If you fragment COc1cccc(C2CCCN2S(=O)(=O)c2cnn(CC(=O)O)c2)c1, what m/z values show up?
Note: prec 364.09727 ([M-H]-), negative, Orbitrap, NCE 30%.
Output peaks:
  63.96190, 116 = O2S-
  64.96971, 551 = HO2S-
  81.04524, 431 = C4H5N2-
  117.99627, 443 = C3H4NO2S-
  133.06529, 60 = C9H9O-
  143.99936, 66 = C4H4N2O2S-
  145.00707, 1000 = C4H5N2O2S-
  147.08104, 80 = C10H11O-
  159.02274, 58
  240.06902, 106 = C11H14NO3S-
  288.08047, 82 = C14H14N3O2S-
  320.10681, 126 = C15H18N3O3S-
